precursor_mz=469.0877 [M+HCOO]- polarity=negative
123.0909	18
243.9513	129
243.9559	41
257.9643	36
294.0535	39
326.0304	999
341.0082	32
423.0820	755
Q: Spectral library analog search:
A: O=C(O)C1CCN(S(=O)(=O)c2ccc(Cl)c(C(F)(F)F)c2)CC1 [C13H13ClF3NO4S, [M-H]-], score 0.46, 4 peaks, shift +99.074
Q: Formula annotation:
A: C19H22Cl2N4OS
Q: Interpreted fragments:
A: 423.0820 C19H21Cl2N4OS-, 326.0304 C14H14Cl2N3S-, 243.9513 C8H4Cl2N3S-
Q: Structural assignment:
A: O=C(CSc1nnc(-c2ccc(Cl)cc2Cl)n1C1CCCCC1)NC1CC1
Q: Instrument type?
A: Bruker timsTOF Pro 2
Q: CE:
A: stepped 20/40/60 eV
Q: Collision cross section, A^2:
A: 203.6
